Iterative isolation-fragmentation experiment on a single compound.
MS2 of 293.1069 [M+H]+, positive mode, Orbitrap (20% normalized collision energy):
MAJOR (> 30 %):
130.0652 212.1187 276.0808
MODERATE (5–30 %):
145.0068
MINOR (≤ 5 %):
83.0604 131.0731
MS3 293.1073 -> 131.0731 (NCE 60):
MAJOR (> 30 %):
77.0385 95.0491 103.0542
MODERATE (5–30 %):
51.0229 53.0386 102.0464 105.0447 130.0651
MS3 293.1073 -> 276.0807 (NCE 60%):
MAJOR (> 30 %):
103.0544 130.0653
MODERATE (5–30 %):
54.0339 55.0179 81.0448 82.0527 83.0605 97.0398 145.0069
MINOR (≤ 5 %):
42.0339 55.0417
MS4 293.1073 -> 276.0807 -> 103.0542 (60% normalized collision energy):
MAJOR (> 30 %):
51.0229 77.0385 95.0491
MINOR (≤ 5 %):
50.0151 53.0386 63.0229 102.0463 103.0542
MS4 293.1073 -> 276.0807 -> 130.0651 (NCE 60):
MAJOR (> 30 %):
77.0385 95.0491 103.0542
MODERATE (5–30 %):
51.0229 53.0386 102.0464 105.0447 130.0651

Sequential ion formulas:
C13H17N4O2S+ -(C4H8N3O2S)-> C9H9N+
C13H17N4O2S+ -(H3N)-> C13H14N3O2S+ -(C5H7N3O2S)-> C8H7+
C13H17N4O2S+ -(H3N)-> C13H14N3O2S+ -(C4H6N2O2S)-> C9H8N+
Formula: C13H16N4O2S
Smiles: Cn1nccc1S(=O)(=O)NC1Cc2ccccc2C1N
